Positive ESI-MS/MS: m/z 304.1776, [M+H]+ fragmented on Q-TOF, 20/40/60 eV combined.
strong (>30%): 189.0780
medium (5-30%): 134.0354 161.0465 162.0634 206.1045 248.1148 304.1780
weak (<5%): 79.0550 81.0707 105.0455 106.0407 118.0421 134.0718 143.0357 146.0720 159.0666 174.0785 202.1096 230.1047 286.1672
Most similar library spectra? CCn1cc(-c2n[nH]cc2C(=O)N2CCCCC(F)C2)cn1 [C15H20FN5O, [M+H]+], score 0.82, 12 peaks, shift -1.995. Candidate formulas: C7H23ClFN9O (+1.7 ppm), C15H21N5O2 (+2.6 ppm), C14H26ClN3O2 (-3.4 ppm), C12H25ClF3N3 (+4.7 ppm), C9H23F2N5O4 (-4.9 ppm); 14 CHNOPSFCl formulas within 10 ppm. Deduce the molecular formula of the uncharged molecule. C15H21N5O2. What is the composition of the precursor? C15H22N5O2+. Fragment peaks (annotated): 286.1672 C15H20N5O+, 248.1148 C11H14N5O2+, 230.1047 C11H12N5O+, 206.1045 C9H12N5O+, 189.0780 C9H9N4O+, 161.0465 C7H5N4O+, 134.0718 C7H8N3+, 134.0354 C6H4N3O+. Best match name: N-(5,5-dimethyloxolan-3-yl)-1'-ethyl-1H,1'H-[3,4'-bipyrazole]-4-carboxamide. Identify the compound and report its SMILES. CCn1cc(-c2n[nH]cc2C(=O)NC2COC(C)(C)C2)cn1.
